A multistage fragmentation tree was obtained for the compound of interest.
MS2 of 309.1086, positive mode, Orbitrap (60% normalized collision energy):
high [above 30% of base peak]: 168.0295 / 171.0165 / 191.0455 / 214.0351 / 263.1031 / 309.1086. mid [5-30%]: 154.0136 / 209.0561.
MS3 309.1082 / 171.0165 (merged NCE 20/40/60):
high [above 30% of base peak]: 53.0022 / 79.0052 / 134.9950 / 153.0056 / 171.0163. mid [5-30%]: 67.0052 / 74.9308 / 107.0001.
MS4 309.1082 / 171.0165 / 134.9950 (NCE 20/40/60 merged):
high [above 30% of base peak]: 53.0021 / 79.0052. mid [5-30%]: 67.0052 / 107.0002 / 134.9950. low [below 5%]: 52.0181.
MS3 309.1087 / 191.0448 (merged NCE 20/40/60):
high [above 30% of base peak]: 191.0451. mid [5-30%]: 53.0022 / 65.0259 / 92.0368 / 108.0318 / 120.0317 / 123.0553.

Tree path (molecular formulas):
C14H17N2O6+, minus C5H10O3 gives C9H7N2O3+
adduct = [M+H]+
formula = C14H16N2O6
smiles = C1COC2Cn3cc(C(=O)O)c(=O)c(OC)c3C(=O)N2C1C
